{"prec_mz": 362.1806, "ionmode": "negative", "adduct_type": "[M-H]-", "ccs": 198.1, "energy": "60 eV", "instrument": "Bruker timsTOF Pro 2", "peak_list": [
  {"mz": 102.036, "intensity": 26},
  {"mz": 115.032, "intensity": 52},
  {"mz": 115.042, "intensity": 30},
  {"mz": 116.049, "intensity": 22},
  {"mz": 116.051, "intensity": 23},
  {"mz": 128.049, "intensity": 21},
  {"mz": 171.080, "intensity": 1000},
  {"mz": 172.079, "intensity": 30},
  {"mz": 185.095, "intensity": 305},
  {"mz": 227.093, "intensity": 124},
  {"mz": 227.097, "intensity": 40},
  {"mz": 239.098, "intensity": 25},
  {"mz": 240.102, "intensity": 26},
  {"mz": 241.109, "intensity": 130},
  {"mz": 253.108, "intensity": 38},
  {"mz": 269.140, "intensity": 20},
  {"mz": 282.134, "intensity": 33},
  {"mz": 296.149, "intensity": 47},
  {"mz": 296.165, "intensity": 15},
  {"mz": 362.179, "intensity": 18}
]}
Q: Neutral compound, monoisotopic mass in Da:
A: 363.1871
Q: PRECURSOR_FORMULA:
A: C18H22F2N5O-
Q: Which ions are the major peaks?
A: 241.109 C13H13N4O-, 227.093 C12H11N4O-, 171.080 C12H11O-
Q: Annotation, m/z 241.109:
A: C13H13N4O-
Q: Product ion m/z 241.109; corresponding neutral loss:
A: C5H9F2N
Q: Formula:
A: C18H23F2N5O
Q: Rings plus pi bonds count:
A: 9
Q: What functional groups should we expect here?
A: amide; tertiary amine; benzene ring
Q: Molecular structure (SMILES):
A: c1(-c2ccc(C(=O)N3CCCN(CC(F)F)CC3)cc2)n[nH]c(CC)n1
Q: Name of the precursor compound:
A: 1-(2,2-difluoroethyl)-4-[4-(5-ethyl-1H-1,2,4-triazol-3-yl)benzoyl]-1,4-diazepane
